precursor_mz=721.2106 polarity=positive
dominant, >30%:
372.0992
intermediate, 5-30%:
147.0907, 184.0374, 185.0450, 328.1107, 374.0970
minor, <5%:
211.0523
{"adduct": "[2M+Na]+", "formula": "C16H19N3O4S", "fragments": "184.0374 C9H7NNaO2+", "smiles": "CC(C)Cn1cnc(S(=O)(=O)N2CCc3cccc(C(=O)O)c32)c1", "instrument": "Bruker timsTOF Pro 2", "collision_energy": "stepped 20/40/60 eV", "ccs": "260.3"}
